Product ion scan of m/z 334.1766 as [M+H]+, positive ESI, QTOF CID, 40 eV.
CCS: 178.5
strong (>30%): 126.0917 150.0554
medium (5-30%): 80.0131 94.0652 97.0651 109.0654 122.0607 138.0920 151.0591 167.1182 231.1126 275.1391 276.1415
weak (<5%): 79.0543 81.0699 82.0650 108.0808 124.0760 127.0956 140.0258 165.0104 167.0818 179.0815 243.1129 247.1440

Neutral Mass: 333.1689
Candidate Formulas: C17H23N3O4 (+1.4 ppm), C15H28FN3S2 (-4.6 ppm), C15H20FN7O (-6.0 ppm), C17H26ClF2NO (+6.7 ppm); 31 CHNOPSFCl formulas within 10 ppm
Formula: C17H23N3O4
Fragments: 275.1391 C15H19N2O3+; 150.0554 C8H8NO2+; 126.0917 C7H12NO+
Groups: amide; pyrrolidine
Smiles: CNC(=O)C12CCOCC1CN(C(=O)c1onc3c1CCCC3)C2
